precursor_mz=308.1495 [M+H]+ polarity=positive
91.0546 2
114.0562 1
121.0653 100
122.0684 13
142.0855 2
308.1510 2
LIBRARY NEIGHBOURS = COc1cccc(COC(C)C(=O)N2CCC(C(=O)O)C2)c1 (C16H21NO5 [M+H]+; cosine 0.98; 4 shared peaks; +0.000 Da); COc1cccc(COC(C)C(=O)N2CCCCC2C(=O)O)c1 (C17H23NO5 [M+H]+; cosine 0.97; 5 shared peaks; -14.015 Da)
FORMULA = C16H21NO5
FRAGMENTS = 121.0653 C8H9O+
NAME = (2R)-1-{2-[(3-methoxyphenyl)methoxy]propanoyl}pyrrolidine-2-carboxylic acid
SMILES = COc1cccc(COC(C)C(=O)N2CCCC2C(=O)O)c1
INSTRUMENT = Bruker timsTOF Pro 2
COLLISION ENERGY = 20 eV
CCS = 164.6
